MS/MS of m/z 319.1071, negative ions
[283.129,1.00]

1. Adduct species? [M+Cl]-
2. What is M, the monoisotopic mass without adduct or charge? 284.1372
3. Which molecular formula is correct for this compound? C13H20N2O5
4. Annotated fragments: 283.129 C13H19N2O5-
5. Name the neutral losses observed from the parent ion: ClH (hydrogen chloride) to 283.129
6. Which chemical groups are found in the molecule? amide, alcohol, methoxy
7. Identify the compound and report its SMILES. COc1cc(C(=O)NC(CCO)C2CCOCC2)on1
8. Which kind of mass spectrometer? Orbitrap ID-X
9. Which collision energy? NCE 20%
